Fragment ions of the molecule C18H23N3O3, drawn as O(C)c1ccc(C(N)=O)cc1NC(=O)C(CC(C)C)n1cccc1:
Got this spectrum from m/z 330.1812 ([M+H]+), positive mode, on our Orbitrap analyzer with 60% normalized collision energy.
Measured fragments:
[41.0384, 3] C3H5+, [43.0541, 3] C3H7+, [67.0539, 3] C5H7+, [68.0492, 2] C4H6N+, [69.0695, 3] C5H9+, [80.0491, 100] C5H6N+, [94.0648, 52] C6H8N+, [108.0805, 3] C7H10N+, [110.0597, 2] C6H8NO+, [124.0754, 3] C7H10NO+, [136.1118, 8] C9H14N+
